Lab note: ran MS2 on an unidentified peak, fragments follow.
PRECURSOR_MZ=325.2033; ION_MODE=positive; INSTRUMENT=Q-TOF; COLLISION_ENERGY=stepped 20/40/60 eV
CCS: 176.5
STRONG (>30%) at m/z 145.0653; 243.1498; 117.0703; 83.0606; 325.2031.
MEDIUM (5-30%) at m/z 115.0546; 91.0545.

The [M+H]+ assignment implies a neutral mass of 325.2033 - 1.0073 = 324.1960 Da.
Mass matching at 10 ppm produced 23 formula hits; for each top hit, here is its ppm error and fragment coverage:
C16H25FN4O2 -0.4 ppm, 81%
C17H29N2O2P -2.0 ppm, 81%
C19H24N4O +3.1 ppm, 100%
C9H22F2N10O +4.4 ppm, 73%
C16H28N4OS -7.3 ppm, 81%
The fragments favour C19H24N4O (+3.1 ppm; RDBE 10).
Reading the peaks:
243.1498 C15H19N2O+, loss of C4H6N2
145.0653 C10H9O+, loss of C9H16N4
117.0703 C9H9+, loss of C10H16N4O
115.0546 C9H7+, loss of C10H18N4O
91.0545 C7H7+, loss of C12H18N4O; benzyl/tropylium
83.0606 C4H7N2+, loss of C15H18N2O
Confirmed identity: 4-(2,3-dihydro-1H-indene-4-carbonyl)-1-methyl-2-(1-methyl-1H-imidazol-2-yl)piperazine, C19H24N4O, CN1CCN(C(=O)c2cccc3c2CCC3)CC1c1nccn1C
